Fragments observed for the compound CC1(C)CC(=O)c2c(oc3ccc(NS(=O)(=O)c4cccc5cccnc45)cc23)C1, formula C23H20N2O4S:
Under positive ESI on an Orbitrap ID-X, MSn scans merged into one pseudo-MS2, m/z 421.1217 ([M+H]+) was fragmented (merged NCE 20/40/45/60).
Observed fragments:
89.0385 (140) (C7H5+) | 90.0463 (69) (C7H6+) | 116.0494 (52) (C8H6N+) | 117.0572 (409) (C8H7N+) |
128.0494 (28) (C9H6N+) | 144.0444 (31) (C9H6NO+) | 145.0522 (466) (C9H7NO+) | 146.0600 (24) (C9H8NO+) |
173.0472 (627) (C10H7NO2+) | 228.1019 (28) (C14H14NO2+) | 229.1095 (1000) (C14H15NO2+) | 421.1216 (224) (C23H21N2O4S+)
